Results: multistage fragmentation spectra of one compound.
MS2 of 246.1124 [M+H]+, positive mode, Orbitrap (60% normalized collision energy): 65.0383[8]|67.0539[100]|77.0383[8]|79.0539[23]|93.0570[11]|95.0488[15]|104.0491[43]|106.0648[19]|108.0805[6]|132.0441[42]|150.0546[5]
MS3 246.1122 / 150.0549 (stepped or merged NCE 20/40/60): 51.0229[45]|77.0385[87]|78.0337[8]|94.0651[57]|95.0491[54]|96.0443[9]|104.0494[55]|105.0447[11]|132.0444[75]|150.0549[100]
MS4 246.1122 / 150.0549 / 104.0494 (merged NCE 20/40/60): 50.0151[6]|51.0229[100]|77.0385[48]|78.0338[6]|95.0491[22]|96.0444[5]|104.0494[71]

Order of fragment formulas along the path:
C14H16NO3+, minus C6H8O gives C8H8NO2+, minus CH2O2 gives C7H6N+
- Deduce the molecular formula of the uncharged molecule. C14H15NO3
- Structure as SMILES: Cc1ccc(NC(=O)C2CC=CC2)cc1C(=O)O
